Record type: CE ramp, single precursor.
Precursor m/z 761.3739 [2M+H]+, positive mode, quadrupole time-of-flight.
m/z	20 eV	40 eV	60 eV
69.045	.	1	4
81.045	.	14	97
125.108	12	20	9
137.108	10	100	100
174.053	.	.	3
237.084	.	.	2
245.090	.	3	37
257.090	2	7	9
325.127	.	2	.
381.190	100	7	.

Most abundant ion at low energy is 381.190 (C19H24F3N4O+); at high energy it is 137.108 (C8H13N2+).
Note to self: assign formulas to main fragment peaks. 381.190 C19H24F3N4O+; 137.108 C8H13N2+; 125.108 C7H13N2+; 81.045 C4H5N2+
Molecular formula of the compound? C19H23F3N4O
SMILES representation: CC(C)(C)n1cc(CNC2CCN(c3ccccc3C(F)(F)F)C2=O)cn1
